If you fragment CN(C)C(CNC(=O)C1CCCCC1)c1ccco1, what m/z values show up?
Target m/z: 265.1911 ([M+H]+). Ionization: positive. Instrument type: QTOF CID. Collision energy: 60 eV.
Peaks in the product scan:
83.0859 999 C6H11+
82.0656 902 C5H8N+
80.0503 272 C5H6N+
110.0609 239 C6H8NO+
83.0492 184 C5H7O+
67.0418 103 C4H5N+
92.0498 90 C6H6N+
67.0538 22 C5H7+
